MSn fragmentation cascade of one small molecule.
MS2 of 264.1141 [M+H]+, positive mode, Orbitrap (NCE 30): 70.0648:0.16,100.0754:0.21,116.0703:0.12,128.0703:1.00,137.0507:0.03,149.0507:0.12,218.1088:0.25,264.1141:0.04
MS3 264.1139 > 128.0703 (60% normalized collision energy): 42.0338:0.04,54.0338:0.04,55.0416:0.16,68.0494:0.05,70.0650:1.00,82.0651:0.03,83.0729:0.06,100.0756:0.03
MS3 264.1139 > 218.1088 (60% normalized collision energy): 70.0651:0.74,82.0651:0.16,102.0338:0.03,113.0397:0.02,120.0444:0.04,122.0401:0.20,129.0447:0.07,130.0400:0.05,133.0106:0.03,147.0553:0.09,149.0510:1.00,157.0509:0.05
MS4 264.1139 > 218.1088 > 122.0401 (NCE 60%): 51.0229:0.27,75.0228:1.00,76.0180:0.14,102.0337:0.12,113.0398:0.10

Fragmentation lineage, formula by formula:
C13H15FN3O2+ -(C7H5FN2)-> C6H10NO2+
C13H15FN3O2+ -(CH2O2)-> C12H13FN3+
MolecularFormula:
C13H14FN3O2
What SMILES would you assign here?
O=C(O)C1CCCN1Cc1nc2c(F)cccc2[nH]1
Best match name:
(2R)-1-[(4-fluoro-1H-1,3-benzodiazol-2-yl)methyl]pyrrolidine-2-carboxylic acid
